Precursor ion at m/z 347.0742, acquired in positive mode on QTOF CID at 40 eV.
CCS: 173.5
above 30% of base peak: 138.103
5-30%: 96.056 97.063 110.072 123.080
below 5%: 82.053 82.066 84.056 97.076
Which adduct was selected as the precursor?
[M+H]+
Formula:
C13H16ClFN4O2S
Connectivity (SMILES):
n1nc(C(NS(=O)(=O)c2c(F)cccc2Cl)C(C)C)[nH]c1C
